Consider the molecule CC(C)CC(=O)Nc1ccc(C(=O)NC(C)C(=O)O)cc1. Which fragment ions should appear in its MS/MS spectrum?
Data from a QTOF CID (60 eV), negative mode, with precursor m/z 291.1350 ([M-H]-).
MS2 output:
| m/z | rel. int. | ion |
|---|---|---|
| 92.0503 | 100 | C6H6N- |
| 93.0341 | 2 |  |
| 100.0767 | 3 | C5H10NO- |
| 116.0533 | 2 |  |
| 120.0461 | 11 | C7H6NO- |
| 122.0621 | 5 | C7H8NO- |
| 161.0729 | 6 | C9H9N2O- |
| 176.1088 | 4 | C11H14NO- |
